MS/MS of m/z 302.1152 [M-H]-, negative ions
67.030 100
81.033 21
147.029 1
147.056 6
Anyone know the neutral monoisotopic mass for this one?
303.1219
Possible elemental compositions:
C15H17N3O4 (+1.9 ppm), C10H17F4N3O3 (+6.2 ppm), C15H17F4NO (-7.1 ppm), C8H22N3O7P (+9.7 ppm), C13H16F3N3O2 (+9.9 ppm); 37 CHNOPSFCl formulas within 10 ppm
Formula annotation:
C15H17N3O4
Peak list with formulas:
147.056 C8H7N2O-; 67.030 C3H3N2-
What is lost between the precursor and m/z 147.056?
C7H9NO3
What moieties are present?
carboxylic acid; amide; piperidine; furan; pyrazole
Connectivity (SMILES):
Cc1ccoc1C(=O)N1CCCC(n2cc(C(=O)O)cn2)C1
MS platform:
Bruker timsTOF Pro 2
CE:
60 eV
Collision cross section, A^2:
178.6
